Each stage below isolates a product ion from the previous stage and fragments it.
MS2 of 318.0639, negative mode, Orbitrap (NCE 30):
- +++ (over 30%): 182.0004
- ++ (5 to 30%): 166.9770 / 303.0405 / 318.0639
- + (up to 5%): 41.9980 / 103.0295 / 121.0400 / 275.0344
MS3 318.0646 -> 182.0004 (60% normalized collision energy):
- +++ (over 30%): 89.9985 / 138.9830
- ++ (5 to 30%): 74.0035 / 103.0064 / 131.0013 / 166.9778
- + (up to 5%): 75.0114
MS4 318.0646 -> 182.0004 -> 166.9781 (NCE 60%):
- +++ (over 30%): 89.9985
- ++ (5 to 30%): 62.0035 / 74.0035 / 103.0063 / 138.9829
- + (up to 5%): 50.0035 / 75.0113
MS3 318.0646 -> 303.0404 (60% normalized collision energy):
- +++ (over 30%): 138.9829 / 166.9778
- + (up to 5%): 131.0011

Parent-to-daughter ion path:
C15H13ClN3O3- -(C7H8N2O)-> C8H5ClNO2- -(CH3)-> C7H2ClNO2-
C15H13ClN3O3- -(CH3)-> C14H10ClN3O3-
{"adduct": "[M-H]-", "formula": "C15H14ClN3O3", "smiles": "c1(C(=O)NN=Cc2cc(OC)c(OC)cc2Cl)ccncc1"}
